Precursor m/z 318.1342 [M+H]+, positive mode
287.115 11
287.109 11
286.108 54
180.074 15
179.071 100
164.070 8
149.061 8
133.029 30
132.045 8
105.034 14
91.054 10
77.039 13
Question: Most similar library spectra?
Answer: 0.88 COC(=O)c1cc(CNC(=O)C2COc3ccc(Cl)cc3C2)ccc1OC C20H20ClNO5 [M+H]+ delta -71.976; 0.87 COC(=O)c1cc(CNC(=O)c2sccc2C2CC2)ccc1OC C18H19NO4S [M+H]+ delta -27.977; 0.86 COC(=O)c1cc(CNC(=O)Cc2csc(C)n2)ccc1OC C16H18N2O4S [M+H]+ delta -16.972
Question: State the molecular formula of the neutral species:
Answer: C17H19NO5
Question: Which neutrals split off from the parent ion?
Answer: CH4O (methanol) to 286.108
Question: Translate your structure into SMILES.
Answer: COC(=O)c1cc(CNC(=O)CCc2ccco2)ccc1OC
Question: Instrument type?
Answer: Bruker timsTOF Pro 2
Question: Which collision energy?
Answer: stepped 20/40/60 eV
Question: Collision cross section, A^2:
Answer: 179.2
